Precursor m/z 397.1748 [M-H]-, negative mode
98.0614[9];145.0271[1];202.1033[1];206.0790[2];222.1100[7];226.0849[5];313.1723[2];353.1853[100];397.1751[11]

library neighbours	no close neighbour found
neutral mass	398.1817
candidate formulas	C20H25F3N2O3 (+0.9 ppm), C26H26N2S (+1.0 ppm), C12H27FN8O4S (-9.9 ppm); 99 CHNOPSFCl formulas within 10 ppm
formula	C20H25F3N2O3
fragments	353.1853 C19H24F3N2O-, 226.0849 C12H11F3N-, 222.1100 C13H14F2N-, 98.0614 C5H8NO-
smiles	FC(F)(F)c1ccc(C2C(CNC(=O)C3(C(=O)O)CCC3)CCCN2C)cc1
instrument	Bruker timsTOF Pro 2
collision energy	20/40/60 eV combined
ccs	194.8
